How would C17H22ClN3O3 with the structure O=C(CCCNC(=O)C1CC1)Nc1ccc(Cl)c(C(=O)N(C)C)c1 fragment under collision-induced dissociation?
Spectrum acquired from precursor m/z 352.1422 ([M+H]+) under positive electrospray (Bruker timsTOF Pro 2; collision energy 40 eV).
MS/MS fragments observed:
strong (>30%): 69.0339 [C4H5O+] 154.0063 [C7H5ClNO+] 199.0635 [C9H12ClN2O+] 267.0897 [C13H16ClN2O2+]
medium (5-30%): 72.0447 [C3H6NO+] 86.0603 [C4H8NO+] 126.0112 [C6H5ClN+] 185.0710 [C11H9N2O+] 193.0534 [C10H10ClN2+] 194.0372 [C10H9ClNO+] 197.0477 [C9H10ClN2O+] 221.0474 [C11H10ClN2O+] 222.0322 [C11H9ClNO2+] 225.0429 [C10H10ClN2O2+] 266.1038 [C13H17ClN3O+] 307.0838 [C15H16ClN2O3+]
Ion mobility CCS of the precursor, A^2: 174.8
